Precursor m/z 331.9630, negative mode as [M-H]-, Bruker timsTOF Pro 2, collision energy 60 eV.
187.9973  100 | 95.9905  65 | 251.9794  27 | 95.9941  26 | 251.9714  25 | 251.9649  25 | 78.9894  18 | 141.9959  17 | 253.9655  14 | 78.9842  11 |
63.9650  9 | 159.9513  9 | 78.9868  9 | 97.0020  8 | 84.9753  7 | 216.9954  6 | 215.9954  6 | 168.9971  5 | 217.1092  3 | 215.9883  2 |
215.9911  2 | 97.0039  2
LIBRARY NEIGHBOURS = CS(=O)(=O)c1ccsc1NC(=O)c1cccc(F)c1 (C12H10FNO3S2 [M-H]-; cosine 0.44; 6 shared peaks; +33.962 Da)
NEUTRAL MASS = 332.9696
FORMULA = C12H9ClFNO3S2
FRAGMENTS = 187.9973 C10H3FNS-, 159.9513 C4H2NO2S2-, 95.9905 C4H2NS-, 78.9868 CH3O2S-
SMILES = CS(=O)(=O)c1ccsc1NC(=O)c1ccc(F)cc1Cl
